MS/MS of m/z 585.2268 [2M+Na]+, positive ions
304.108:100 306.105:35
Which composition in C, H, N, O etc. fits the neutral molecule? C15H20ClNO2
Which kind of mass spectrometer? Bruker timsTOF Pro 2
Energy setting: 20/40/60 eV combined
CCS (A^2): 251.0
